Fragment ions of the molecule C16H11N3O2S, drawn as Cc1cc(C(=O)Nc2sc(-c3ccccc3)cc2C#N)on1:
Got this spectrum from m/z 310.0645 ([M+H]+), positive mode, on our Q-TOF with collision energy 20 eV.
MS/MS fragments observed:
82.0294[9%] (C4H4NO+)
84.0452[56%] (C4H6NO+)
213.0491[5%]
227.0281[6%] (C12H7N2OS+)
241.0438[6%] (C13H9N2OS+)
254.0759[3%]
292.0546[3%] (C16H10N3OS+)
310.0652[100%] (C16H12N3O2S+)
